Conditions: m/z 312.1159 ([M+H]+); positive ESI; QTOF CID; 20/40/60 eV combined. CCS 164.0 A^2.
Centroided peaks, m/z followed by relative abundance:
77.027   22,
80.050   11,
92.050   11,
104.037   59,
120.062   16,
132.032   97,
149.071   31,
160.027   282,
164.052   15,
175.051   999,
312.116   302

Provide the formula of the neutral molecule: C14H15F2N3O3
Assign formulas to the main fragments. 160.027 C8H4N2O2+; 132.032 C7H4N2O+; 104.037 C6H4N2+
How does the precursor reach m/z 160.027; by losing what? C6H12F2NO
What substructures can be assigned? amide; alcohol; methoxy; pyridine; piperidine; pyrazole
Enter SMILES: COc1cccn2ncc(C(=O)N3CC(O)CC(F)(F)C3)c12
Which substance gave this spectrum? 5,5-difluoro-1-{4-methoxypyrazolo[1,5-a]pyridine-3-carbonyl}piperidin-3-ol
